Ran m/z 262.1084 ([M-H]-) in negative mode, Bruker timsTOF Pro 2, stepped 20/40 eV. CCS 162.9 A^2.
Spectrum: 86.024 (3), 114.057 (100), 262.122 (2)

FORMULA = C14H17NO4
SMILES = COc1ccccc1CC(=O)N(CC(=O)O)C1CC1
